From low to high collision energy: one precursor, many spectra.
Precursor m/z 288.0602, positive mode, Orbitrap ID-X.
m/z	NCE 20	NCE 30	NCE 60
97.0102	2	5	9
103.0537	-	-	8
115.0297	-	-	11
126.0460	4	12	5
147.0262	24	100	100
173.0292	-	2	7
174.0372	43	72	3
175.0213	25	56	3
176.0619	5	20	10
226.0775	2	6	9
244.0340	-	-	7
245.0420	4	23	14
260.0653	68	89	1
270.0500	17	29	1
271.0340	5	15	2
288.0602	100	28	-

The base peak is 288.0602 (C14H11FN3OS+) when the collision energy is low and 147.0262 (C9H7S+) when it is high.
Adduct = [M+H-H2O]+
Fragments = 271.0340 C14H8FN2OS+; 270.0500 C14H9FN3S+; 260.0653 C13H11FN3S+; 176.0619 C9H7FN3+; 175.0213 C10H7OS+; 174.0372 C10H8NS+; 147.0262 C9H7S+; 126.0460 C5H5FN3+
Formula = C14H12FN3O2S
Smiles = C(Nc1ncc(F)cn1)C(O)(c1ccoc1)c1cccs1
Name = 2-[(5-fluoropyrimidin-2-yl)amino]-1-(furan-3-yl)-1-(thiophen-2-yl)ethan-1-ol
